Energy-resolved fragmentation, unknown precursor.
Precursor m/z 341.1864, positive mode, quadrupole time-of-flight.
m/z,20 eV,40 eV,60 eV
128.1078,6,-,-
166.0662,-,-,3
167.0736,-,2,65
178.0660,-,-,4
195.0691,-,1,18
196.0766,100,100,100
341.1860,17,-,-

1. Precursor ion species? [M+H]+
2. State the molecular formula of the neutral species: C20H24N2O3
3. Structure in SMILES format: O=C(NCC1(CCO)CCOC1)c1ccccc1Nc1ccccc1
